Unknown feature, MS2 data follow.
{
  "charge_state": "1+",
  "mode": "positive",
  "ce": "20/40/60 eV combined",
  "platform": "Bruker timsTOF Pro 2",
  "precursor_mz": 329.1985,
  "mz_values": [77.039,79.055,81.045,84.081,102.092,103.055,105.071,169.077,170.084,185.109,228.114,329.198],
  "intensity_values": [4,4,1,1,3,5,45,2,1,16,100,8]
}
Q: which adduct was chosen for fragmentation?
[M+H]+
What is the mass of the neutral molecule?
328.1899
Formula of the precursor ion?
C18H25N4O2+
Which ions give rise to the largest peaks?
228.114 C13H14N3O+, 185.109 C12H13N2+, 105.071 C8H9+, 103.055 C8H7+, 102.092 C5H12NO+, 79.055 C6H7+, 77.039 C6H5+
Fragment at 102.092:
C5H12NO+
Identify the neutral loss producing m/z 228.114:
C5H11NO
Diagnostic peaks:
77.039 = phenyl
Identify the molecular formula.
C18H24N4O2
Rings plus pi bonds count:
9
Which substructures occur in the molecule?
alcohol, urea, benzene ring, piperidine, imidazole
Annotated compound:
3-hydroxy-N-{[1-(2-phenylethyl)-1H-imidazol-2-yl]methyl}piperidine-1-carboxamide
Output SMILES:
O=C(NCc1nccn1CCc1ccccc1)N1CCCC(O)C1
